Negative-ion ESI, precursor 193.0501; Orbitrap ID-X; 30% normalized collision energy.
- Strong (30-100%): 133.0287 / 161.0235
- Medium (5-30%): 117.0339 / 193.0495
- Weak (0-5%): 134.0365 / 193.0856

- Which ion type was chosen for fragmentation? [M-H]-
- MONOISOTOPIC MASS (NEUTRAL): 194.0579
- Which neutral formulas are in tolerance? C8H12F2OS (-1.6 ppm), C5H11ClN4O2 (+1.7 ppm), C10H10O4 (-2.7 ppm), C11H11FS (+4.3 ppm)
- Composition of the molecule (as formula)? C10H10O4
- Which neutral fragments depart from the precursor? CH4O (methanol) to 161.0235
- Assign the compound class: Phenylpropanoids and polyketides / Cinnamic acids and derivatives
- Biosynthetic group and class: Shikimates and Phenylpropanoids / Phenylpropanoids (C6-C3)
- Assigned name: Methyl 2,5-dihydroxycinnamate
- Inferred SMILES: c1(O)ccc(O)c(C=CC(=O)OC)c1
